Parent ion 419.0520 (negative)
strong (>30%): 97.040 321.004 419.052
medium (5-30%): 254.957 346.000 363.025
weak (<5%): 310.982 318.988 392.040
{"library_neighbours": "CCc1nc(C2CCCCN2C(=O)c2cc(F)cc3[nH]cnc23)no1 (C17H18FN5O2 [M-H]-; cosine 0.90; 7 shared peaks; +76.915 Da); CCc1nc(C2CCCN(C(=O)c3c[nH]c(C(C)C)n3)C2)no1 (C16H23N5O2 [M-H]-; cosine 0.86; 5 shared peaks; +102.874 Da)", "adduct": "[M-H]-", "formula": "C18H18BrFN4O2", "precursor_ion": "C18H17BrFN4O2-", "fragments": "392.040 C17H16BrFN3O2-; 321.004 C14H11BrFN2O-; 254.957 C9H5BrFN2O-; 97.040 C4H5N2O-", "neutral_losses": "CHN (hydrogen cyanide) to 392.040", "smiles": "CCc1nc(C2CCCCN2C(=O)c2cc3c(F)cc(Br)cc3[nH]2)no1", "name": "6-bromo-2-[2-(5-ethyl-1,2,4-oxadiazol-3-yl)piperidine-1-carbonyl]-4-fluoro-1H-indole", "instrument": "Bruker timsTOF Pro 2", "collision_energy": "20 eV", "ccs": "194.5"}
